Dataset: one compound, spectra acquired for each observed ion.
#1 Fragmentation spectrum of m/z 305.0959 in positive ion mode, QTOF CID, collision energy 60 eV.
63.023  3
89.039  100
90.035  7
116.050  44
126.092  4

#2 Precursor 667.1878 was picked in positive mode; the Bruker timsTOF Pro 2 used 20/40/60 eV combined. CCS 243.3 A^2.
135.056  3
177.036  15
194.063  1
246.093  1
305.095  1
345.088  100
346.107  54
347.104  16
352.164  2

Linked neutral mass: 322.0992 from 305.0959 as [M+H-H2O]+, 322.0993 from 667.1878 as [2M+Na]+
Q: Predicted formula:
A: C15H18N2O4S
Q: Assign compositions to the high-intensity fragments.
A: from the [M+H-H2O]+ precursor, 126.092 C7H12NO+; 116.050 C8H6N+; 89.039 C7H5+
Q: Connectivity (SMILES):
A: Cc1ccc(C#N)cc1S(=O)(=O)N1CCCC1CCC(=O)O
